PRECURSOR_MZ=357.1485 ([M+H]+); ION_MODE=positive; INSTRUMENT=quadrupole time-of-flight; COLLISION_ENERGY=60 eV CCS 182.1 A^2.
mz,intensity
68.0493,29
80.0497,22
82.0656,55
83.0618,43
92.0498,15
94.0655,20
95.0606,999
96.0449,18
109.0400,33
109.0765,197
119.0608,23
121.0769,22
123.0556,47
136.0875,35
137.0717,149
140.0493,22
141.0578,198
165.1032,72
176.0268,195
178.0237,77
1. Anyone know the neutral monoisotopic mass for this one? 356.1404
2. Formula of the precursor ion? C19H22ClN4O+
3. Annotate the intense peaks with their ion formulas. 176.0268 C10H7ClN+; 141.0578 C10H7N+; 137.0717 C7H9N2O+; 109.0765 C6H9N2+; 95.0606 C5H7N2+
4. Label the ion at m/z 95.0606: C5H7N2+
5. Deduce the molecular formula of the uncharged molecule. C19H21ClN4O
6. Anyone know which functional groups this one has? secondary amine; benzene ring; pyridine; pyrazole; aryl chloride
7. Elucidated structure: Cn1cc(C2OCCCC2NCc2cc(Cl)cc3cccnc23)cn1
